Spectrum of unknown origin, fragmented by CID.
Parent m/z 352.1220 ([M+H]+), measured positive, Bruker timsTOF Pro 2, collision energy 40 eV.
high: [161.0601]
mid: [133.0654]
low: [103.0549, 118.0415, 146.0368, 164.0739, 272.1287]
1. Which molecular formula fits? C17H21NO5S
2. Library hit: N-(1,1-dioxo-1lambda6-thiolan-3-yl)-N-ethyl-2-(6-methoxy-1-benzofuran-3-yl)acetamide
3. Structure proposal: CCN(C(=O)Cc1coc2cc(OC)ccc12)C1CCS(=O)(=O)C1
